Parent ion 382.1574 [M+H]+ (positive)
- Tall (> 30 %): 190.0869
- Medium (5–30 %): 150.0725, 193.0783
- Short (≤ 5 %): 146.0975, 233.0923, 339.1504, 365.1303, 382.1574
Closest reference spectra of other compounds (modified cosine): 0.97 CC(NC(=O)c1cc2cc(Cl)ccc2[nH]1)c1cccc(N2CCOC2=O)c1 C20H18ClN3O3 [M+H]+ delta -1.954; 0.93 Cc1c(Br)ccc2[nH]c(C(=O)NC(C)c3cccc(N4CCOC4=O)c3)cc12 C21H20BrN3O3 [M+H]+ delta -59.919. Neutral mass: 381.1489. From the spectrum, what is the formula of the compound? C21H20FN3O3. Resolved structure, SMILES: Cc1c(F)ccc2[nH]c(C(=O)NC(C)c3cccc(N4CCOC4=O)c3)cc12. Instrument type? Bruker timsTOF Pro 2. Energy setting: 20 eV. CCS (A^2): 190.8.
